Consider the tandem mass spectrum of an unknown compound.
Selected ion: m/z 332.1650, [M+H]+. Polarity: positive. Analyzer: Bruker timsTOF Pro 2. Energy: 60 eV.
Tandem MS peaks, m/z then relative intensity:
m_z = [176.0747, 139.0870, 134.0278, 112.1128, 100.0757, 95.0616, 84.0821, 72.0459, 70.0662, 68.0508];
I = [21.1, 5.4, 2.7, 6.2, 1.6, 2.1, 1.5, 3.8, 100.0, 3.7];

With [M+H]+ as the ion type, we get M = 332.1650 - 1.0073 = 331.1577.
Formula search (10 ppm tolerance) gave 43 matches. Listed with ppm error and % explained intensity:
C12H19F2N7O2 +2.7 ppm, 100%
C14H25N3O4S +3.5 ppm, 100%
C15H18FN7O +6.2 ppm, 100%
Fragments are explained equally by C14H25N3O4S and C12H19F2N7O2; identified formula C14H25N3O4S (+3.5 ppm, RDBE 4).
Working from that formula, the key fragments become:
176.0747 C7H14NO2S+, loss of C7H12N2O2
139.0870 C7H11N2O+, loss of C7H15NO3S
112.1128 C7H14N+, loss of C7H12N2O4S
72.0459 C3H6NO+, loss of C11H20N2O3S
70.0662 C4H8N+, loss of C10H18N2O4S; pyrrolinium (proline/pyrrolidine immonium)
68.0508 C4H6N+, loss of C10H20N2O4S
The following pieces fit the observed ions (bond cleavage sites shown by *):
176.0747 *C1CCCN1S(=O)(=O)CCC
72.0459 *N(*)C(=O)CC
70.0662 *C1CCCN1*
68.0508 *C1CCCN1*
It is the C14H25N3O4S compound drawn as CCCS(=O)(=O)N1CCCC1C(=O)N1CCN(C(=O)CC)C1.
Note: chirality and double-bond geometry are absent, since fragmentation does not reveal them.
